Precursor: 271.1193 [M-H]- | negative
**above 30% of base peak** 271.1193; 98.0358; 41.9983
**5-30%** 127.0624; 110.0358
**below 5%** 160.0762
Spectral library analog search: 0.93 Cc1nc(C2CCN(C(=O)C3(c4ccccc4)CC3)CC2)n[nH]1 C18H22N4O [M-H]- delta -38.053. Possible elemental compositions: C9H16F4N4O (+2.0 ppm), C13H20O6 (+2.2 ppm), C14H16N4O2 (-2.8 ppm); 10 CHNOPSFCl formulas within 5 ppm. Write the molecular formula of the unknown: C14H16N4O2. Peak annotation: 127.0624 C4H7N4O-, 110.0358 C4H4N3O-, 98.0358 C3H4N3O-, 41.9983 CNO-. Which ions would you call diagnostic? 41.9983 = cyanate. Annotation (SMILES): C1C(C(=O)NCCc2n[nH]c(=O)[nH]2)C1c1ccccc1. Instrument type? Orbitrap ID-X, MSn scans merged into one pseudo-MS2. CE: NCE 20/30/40/45/60 merged.
